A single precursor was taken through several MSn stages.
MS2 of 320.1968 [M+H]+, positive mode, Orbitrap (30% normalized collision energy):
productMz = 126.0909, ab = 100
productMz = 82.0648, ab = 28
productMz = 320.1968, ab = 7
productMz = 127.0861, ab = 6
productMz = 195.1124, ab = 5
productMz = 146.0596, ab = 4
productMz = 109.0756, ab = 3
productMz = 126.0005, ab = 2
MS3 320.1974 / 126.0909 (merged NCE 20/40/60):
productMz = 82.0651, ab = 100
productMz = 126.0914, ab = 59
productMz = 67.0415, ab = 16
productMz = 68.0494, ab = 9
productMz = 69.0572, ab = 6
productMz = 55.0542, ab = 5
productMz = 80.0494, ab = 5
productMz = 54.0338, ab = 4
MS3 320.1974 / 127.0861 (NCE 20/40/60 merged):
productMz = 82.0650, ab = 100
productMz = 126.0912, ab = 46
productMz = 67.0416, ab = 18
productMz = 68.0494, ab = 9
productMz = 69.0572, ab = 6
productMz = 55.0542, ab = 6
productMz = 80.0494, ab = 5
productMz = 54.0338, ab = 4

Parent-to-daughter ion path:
C17H26N3O3+, minus C10H14N2O2 gives C7H12NO+
C17H26N3O3+, minus C11H15NO2 gives C6H11N2O+
1. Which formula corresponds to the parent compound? C17H25N3O3
2. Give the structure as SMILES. COC(C)C(=O)Nc1cccc(NC(=O)CCC2CCNC2)c1
